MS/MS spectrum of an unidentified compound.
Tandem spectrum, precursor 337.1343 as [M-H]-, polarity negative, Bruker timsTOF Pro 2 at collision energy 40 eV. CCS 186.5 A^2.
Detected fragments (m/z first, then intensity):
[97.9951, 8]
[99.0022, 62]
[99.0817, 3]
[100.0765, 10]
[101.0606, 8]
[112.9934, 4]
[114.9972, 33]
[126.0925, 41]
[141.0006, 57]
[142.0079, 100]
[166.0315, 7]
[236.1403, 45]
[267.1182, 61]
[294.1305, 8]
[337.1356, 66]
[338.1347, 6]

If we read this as [M-H]-, the neutral should be 337.1343 + 1.0073 = 338.1416 Da.
Note: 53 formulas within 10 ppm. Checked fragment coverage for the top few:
C15H22N4O3S +0.9 ppm, 97%
C10H23ClN8OS +3.5 ppm, 99%
C9H23N8O2PS +4.0 ppm, 99%
C12H20F2N4O5 +4.1 ppm, 97%
C17H20F2N2O3 -7.8 ppm, 99%
Coverage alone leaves C15H22N4O3S and C17H20F2N2O3 tied. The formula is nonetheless C15H22N4O3S (+0.9 ppm, RDBE 7).
Key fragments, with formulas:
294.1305 C14H20N3O2S-, loss of isocyanic acid (CHNO)
142.0079 C4H4N3OS-, loss of C11H17NO2
126.0925 C7H12NO-, loss of C8H9N3O2S
100.0765 C5H10NO-, loss of C10H11N3O2S
99.0817 C6H11O-, loss of C9H10N4O2S
99.0022 C3H3N2S-, loss of C12H18N2O3
97.9951 C3H2N2S-, loss of C12H19N2O3
Fragment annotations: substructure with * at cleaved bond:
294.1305 *c1cnc(NC(=O)C2CCCN(C(=O)C(C)(C)C)C2)s1
142.0079 *Nc1ncc(C(N)=O)s1
100.0765 *N(*)C(=O)C(C)(C)C
99.0022 *Nc1ncc(*)s1
The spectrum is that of N-(5-carbamoyl-1,3-thiazol-2-yl)-1-(2,2-dimethylpropanoyl)piperidine-3-carboxamide, C15H22N4O3S, SMILES CC(C)(C)C(=O)N1CCCC(C(=O)Nc2ncc(C(N)=O)s2)C1.
